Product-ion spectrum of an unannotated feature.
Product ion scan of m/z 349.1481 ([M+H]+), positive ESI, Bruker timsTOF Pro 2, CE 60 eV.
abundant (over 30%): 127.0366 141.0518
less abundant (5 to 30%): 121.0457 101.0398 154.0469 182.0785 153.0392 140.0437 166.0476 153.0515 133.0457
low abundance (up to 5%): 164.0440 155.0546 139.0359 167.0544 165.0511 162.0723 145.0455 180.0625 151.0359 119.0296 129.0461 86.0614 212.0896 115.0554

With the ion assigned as [M+H]+, the free molecule has mass 349.1481 - 1.0073 = 348.1408.
Mass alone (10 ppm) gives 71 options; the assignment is C17H18F2N4O2, error +3.0 ppm, RDBE 10.
Product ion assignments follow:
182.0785 C10H10F2N+, loss of C7H9N3O2
167.0544 C6H7N4O2+, loss of C11H12F2
166.0476 C9H6F2N+, loss of C8H13N3O2
164.0440 C7H6N3O2+, loss of C10H13F2N
154.0469 C8H6F2N+, loss of C9H13N3O2
153.0515 C9H7F2+, loss of C8H12N4O2
141.0518 C8H7F2+, loss of C9H12N4O2
139.0359 C8H5F2+, loss of C9H14N4O2
127.0366 C7H5F2+, loss of C10H14N4O2
Here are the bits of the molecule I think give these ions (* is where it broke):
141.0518 *CC(*)c1ccc(F)cc1F
139.0359 *CC(*)c1ccc(F)cc1F
127.0366 *C(*)c1ccc(F)cc1F
The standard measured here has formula C17H18F2N4O2 and structure O=C(Cn1cc(C2CC2)nn1)N1CCOC(c2ccc(F)cc2F)C1.
